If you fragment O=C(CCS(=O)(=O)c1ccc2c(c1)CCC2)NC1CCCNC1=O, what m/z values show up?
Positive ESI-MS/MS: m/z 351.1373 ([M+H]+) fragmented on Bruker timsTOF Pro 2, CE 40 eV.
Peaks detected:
high, > 30 %: 165.038. mid, 5–30 %: 70.065,115.087,116.063,151.087. low, ≤ 5 %: 98.061,123.093,127.087,137.042,167.033.
CCS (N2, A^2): 183.6
